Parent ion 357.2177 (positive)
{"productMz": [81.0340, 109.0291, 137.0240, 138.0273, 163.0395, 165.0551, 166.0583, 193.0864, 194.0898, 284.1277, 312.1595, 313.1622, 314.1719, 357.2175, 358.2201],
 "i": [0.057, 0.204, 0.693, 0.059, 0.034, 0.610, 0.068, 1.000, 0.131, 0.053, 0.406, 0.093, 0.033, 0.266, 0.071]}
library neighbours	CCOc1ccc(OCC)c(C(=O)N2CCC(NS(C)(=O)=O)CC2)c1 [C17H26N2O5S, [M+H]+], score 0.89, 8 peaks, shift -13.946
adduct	[M+H]+
formula	C21H28N2O3
precursor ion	C21H29N2O3+
neutral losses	C2H7N (dimethylamine or ethylamine) to 312.1595
smiles	CCOc1ccc(C(=O)Nc2cc(CN(C)C)ccc2C)cc1OCC
instrument	Bruker timsTOF Pro 2
collision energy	stepped 20/40/60 eV
ccs	200.7
